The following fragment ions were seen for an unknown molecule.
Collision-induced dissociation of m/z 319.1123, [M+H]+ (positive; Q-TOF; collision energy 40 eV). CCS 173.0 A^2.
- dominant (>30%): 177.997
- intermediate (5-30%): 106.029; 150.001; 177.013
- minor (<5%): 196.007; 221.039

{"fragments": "177.997 C8H4NO2S+, 177.013 C8H5N2OS+, 150.001 C7H4NOS+", "formula": "C16H18N2O3S", "smiles": "O=C(c1csc(-c2ccoc2)n1)N1CCOCC1CC1CC1"}
